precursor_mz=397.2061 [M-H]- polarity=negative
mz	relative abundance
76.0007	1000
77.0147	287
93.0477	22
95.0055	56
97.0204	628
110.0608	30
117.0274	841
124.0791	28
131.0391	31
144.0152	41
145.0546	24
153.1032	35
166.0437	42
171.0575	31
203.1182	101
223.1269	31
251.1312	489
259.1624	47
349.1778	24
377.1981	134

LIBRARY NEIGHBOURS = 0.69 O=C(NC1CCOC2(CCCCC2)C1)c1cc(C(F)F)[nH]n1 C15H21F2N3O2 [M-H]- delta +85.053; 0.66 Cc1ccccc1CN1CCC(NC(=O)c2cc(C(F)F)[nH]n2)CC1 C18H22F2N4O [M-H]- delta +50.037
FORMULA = C19H28F2N4O3
FRAGMENTS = 251.1312 C12H16FN4O-; 117.0274 C4H3F2N2-; 97.0204 C4H2FN2-
SMILES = CCC1CN(C(=O)CC2(OC)CCC2)CCC1NC(=O)c1cc(C(F)F)[nH]n1
INSTRUMENT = Bruker timsTOF Pro 2
COLLISION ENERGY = 60 eV
CCS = 206.2
